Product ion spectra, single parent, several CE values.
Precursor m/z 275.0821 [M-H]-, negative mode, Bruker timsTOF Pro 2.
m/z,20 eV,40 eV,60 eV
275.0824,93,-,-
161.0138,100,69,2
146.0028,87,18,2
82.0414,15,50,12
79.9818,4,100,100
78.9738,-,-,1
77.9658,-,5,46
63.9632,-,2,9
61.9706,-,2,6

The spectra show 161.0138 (C3H5N4O2S-) as the strongest signal at low energy, with 79.9818 (H2NO2S-) taking its place at high energy.
fragments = 161.0138 C3H5N4O2S-, 146.0028 C3H4N3O2S-, 82.0414 C3H4N3-, 79.9818 H2NO2S-, 77.9658 NO2S-
formula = C9H16N4O4S
smiles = O=S(=O)(NC(C(=O)O)C(C)CC)c1cnn(C)n1
